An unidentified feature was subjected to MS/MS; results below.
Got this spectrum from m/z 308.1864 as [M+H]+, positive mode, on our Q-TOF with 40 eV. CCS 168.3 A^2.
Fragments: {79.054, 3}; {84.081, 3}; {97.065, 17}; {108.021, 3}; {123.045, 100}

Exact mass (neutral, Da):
307.1784
Peak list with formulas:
123.045 C7H7O2+; 97.065 C6H9O+
Deduce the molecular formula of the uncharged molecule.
C17H25NO4
Give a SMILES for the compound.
C1(C)(C)CN(C(=O)c2ccoc2CC)CC2(CCCOC2)O1
